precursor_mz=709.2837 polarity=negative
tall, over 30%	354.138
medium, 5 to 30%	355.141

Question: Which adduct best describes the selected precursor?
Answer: [2M-H]-
Question: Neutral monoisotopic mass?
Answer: 355.1453
Question: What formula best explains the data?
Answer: C17H25NO5S
Question: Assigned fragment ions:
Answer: 354.138 C17H24NO5S-
Question: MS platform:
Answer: Bruker timsTOF Pro 2
Question: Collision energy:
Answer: 20 eV
Question: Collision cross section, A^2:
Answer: 255.4
